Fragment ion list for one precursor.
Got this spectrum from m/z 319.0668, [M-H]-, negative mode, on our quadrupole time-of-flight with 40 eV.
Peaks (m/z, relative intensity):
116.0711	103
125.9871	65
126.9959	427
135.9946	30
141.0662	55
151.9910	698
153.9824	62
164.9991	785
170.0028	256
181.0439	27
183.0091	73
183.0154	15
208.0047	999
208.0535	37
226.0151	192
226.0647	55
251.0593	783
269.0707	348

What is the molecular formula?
C13H15ClF2N2O3
Proposed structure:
CC(C)C(NC(=O)c1cc(Cl)ccc1OC(F)F)C(N)=O
What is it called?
2-{[5-chloro-2-(difluoromethoxy)phenyl]formamido}-3-methylbutanamide
